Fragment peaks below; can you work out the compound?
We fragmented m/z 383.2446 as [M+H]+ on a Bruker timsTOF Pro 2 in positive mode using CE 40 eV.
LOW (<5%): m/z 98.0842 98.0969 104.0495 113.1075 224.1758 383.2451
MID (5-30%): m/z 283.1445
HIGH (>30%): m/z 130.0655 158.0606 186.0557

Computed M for [M+H]+: 383.2446 - 1.0073 = 382.2373
Considering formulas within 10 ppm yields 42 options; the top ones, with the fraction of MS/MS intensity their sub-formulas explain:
C15H30N10S -0.6 ppm, 100%
C22H30N4O2 +1.2 ppm, 100%
C17H31ClN8 +3.4 ppm, 100%
C15H27FN10O +5.2 ppm, 100%
The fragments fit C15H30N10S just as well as C22H30N4O2, but the true formula is C22H30N4O2 (+1.2 ppm, RDBE 10).
Observed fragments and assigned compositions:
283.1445 C17H19N2O2+, loss of C5H12N2
186.0557 C11H8NO2+, loss of C11H23N3
158.0606 C10H8NO+, loss of C12H23N3O
130.0655 C9H8N+, loss of C13H23N3O2
The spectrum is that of 1-methyl-4-{[1-(4-methyl-2-phenyl-1,3-oxazole-5-carbonyl)piperidin-4-yl]methyl}piperazine, C22H30N4O2, SMILES Cc1nc(-c2ccccc2)oc1C(=O)N1CCC(CN2CCN(C)CC2)CC1.
